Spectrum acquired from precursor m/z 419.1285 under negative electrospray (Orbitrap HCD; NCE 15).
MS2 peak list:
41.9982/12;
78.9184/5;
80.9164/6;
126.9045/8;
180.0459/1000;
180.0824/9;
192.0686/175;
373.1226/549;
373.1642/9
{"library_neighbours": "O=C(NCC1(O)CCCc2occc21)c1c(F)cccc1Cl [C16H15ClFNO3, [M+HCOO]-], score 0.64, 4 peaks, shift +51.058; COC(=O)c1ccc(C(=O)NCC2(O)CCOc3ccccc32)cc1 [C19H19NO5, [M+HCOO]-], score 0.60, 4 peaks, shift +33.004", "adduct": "[M+HCOO]-", "formula": "C17H16F2N6O2", "smiles": "Cc1nnnn1-c1cc(NC(=O)NCC(O)c2ccc(F)cc2)ccc1F"}
